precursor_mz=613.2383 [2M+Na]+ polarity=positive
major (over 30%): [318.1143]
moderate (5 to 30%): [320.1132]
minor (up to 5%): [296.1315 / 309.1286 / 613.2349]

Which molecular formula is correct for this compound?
C15H21NO3S
Precursor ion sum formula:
C30H42N2NaO6S2+
Which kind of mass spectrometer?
Bruker timsTOF Pro 2
Collision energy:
20 eV
CCS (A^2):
234.3
